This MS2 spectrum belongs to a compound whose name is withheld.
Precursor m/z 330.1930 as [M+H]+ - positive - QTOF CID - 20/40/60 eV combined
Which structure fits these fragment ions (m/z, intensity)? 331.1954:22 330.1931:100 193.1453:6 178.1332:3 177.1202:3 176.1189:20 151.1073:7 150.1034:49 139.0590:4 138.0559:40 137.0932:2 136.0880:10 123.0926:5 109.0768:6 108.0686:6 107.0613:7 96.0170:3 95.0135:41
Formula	C17H23N5O2
Smiles	c1coc(C(=O)NCCN2CCN(c3cc(C)nc(C)n3)CC2)c1
